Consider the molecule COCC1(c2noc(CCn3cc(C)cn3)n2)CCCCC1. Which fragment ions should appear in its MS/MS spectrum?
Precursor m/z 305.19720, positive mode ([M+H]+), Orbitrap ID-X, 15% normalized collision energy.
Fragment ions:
strong (>30%): 223.14465 [C12H19N2O2+]
medium (5-30%): 83.06046 [C4H7N2+] 169.13402 [C9H17N2O+] 170.11804
weak (<5%): 95.08570 [C7H11+] 305.19809 [C16H25N4O2+]
